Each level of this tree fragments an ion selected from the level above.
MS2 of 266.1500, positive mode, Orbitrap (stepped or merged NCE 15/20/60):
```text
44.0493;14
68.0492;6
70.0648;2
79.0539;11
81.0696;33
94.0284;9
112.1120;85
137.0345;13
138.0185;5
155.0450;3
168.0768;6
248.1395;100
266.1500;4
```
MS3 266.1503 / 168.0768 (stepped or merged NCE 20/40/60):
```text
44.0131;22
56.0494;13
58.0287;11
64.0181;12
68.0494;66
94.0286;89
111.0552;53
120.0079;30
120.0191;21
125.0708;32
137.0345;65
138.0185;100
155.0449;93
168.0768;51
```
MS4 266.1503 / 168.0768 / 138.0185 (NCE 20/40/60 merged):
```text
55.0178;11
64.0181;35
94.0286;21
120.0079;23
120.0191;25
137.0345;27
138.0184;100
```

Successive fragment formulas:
C13H20N3O3+, minus C6H10O gives C7H10N3O2+
- Which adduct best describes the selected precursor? [M+H]+
- Elemental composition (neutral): C13H19N3O3
- Resolved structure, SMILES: CN(CC1(O)CCCC1)C(=O)c1cc(C(N)=O)c[nH]1
